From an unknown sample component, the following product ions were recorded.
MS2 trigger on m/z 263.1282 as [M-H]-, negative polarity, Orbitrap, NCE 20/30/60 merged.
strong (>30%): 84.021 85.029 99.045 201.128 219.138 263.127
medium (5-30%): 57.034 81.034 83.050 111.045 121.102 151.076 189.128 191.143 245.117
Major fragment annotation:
219.138 C14H19O2-; 201.128 C14H17O-; 57.034 C3H5O-
What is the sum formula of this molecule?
C15H20O4
Chemical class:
Prenol lipids / Terpene lactones
Any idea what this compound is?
(6Z,10E)-4-hydroxy-6-(hydroxymethyl)-10-methyl-3-methylidene-3a,4,5,8,9,11a-hexahydrocyclodeca[b]furan-2-one
Structure, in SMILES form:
C=C1C(=O)OC2C=C(C)CCC=C(CO)CC(O)C12
